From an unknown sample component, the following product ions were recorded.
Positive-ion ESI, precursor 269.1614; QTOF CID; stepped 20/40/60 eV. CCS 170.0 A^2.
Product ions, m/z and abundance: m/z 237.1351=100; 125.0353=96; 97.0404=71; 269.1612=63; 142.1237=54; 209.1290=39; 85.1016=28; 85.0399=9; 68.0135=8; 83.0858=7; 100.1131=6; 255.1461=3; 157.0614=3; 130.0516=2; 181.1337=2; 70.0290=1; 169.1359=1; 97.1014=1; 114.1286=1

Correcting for [M+H]+, the parent compound comes out at 269.1614 - 1.0073 = 268.1541 Da.
Mass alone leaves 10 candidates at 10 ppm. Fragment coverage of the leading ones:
C9H21FN4O4 -2.1 ppm, 56%
C12H20N4O3 +2.2 ppm, 99%
C10H25N2O4P -4.0 ppm, 55%
C7H21ClN8O +5.4 ppm, 66%
m/z 142.1237 fits C8H16NO+ from C12H20N4O3 but has no sub-formula in C7H21ClN8O.
Since C12H20N4O3 explains more fragment intensity than any rival, it was chosen (+2.2 ppm, RDBE 5).
With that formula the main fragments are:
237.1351 C11H17N4O2+, loss of methanol (CH4O)
142.1237 C8H16NO+, loss of C4H5N3O2
125.0353 C5H5N2O2+, loss of C7H16N2O
85.1016 C6H13+, loss of C6H8N4O3
68.0135 C3H2NO+, loss of C9H19N3O2
Matched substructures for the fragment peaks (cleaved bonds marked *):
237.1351 *C(=O)c1cn(CC(=O)NC(C)C(C)(C)C)nn1
142.1237 *CC(=O)NC(C)C(C)(C)C
85.1016 *C(C)C(C)(C)C
68.0135 *C(=O)NC(*)C
Structure: COC(=O)c1cn(CC(=O)NC(C)C(C)(C)C)nn1 (C12H20N4O3).
